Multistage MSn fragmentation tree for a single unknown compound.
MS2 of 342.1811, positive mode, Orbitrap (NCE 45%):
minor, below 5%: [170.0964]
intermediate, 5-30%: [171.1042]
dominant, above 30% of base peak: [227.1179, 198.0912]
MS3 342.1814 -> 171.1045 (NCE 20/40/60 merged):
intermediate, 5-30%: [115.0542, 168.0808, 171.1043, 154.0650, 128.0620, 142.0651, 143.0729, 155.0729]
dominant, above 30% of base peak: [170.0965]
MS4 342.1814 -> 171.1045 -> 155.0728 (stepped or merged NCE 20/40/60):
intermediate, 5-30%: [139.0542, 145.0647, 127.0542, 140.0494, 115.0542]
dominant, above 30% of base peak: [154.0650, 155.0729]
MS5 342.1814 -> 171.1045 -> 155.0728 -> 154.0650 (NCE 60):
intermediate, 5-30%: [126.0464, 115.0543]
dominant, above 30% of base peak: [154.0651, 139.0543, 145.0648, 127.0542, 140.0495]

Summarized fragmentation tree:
C19H24N3O3+ -(C7H11N2O3)-> C12H13N+ -(CH4)-> C11H9N+ -(H)-> C11H8N+
Precursor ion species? [M+H]+
Top-ranked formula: C19H23N3O3
Elucidated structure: CCc1nc2ccccc2c(C(=O)NCC(=O)N2CCOCC2)c1C
